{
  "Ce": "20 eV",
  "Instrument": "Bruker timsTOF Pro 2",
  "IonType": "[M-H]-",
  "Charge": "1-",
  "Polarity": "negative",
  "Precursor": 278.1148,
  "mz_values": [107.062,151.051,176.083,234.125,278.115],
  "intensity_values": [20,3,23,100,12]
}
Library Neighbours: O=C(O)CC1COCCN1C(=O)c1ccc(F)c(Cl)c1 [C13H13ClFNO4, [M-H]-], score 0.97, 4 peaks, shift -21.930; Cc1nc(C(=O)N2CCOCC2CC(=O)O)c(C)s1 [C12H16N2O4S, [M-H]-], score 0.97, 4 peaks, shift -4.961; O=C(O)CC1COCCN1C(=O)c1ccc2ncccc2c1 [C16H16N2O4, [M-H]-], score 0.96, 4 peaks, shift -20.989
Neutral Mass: 279.1219
Formula: C13H17N3O4
Precursor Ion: C13H16N3O4-
Smiles: Cc1ncc(C(=O)N2CCOCC2CC(=O)O)c(C)n1
